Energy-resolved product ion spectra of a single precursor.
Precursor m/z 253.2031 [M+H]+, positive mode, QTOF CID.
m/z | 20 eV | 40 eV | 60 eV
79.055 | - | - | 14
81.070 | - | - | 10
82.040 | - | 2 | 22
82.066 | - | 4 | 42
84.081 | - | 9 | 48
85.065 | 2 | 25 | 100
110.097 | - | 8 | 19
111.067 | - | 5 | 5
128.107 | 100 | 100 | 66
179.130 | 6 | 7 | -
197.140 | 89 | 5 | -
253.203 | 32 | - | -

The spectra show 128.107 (C7H14NO+) as the strongest signal at low energy, with 85.065 (C5H9O+) taking its place at high energy.
Fragments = 197.140 C9H17N4O+, 128.107 C7H14NO+, 110.097 C7H12N+, 85.065 C5H9O+, 84.081 C5H10N+, 82.066 C5H8N+, 82.040 C3H4N3+, 81.070 C6H9+
Formula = C13H24N4O
Name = 1-{1-[(1-tert-butyl-1H-1,2,4-triazol-5-yl)methyl]pyrrolidin-3-yl}ethan-1-ol
Smiles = CC(O)C1CCN(Cc2ncnn2C(C)(C)C)C1
